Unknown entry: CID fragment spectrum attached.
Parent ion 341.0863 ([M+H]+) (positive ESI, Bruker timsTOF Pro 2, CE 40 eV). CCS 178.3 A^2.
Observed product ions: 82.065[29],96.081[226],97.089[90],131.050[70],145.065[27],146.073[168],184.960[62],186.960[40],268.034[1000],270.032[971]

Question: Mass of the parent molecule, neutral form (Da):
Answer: 340.0786
Question: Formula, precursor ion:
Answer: C15H22BrN2O2+
Question: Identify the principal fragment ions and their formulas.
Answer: 268.034 C12H15BrNO+, 184.960 C7H6BrO+, 146.073 C10H10O+, 131.050 C9H7O+, 97.089 C6H11N+, 96.081 C6H10N+
Question: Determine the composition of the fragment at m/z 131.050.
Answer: C9H7O+
Question: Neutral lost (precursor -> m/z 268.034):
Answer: C3H7NO
Question: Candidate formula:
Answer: C15H21BrN2O2
Question: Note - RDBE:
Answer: 6
Question: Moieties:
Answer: amide, tertiary amine, benzene ring, piperidine, aryl bromide
Question: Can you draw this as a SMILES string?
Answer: CNC(=O)CCN1CCC(Oc2cccc(Br)c2)CC1
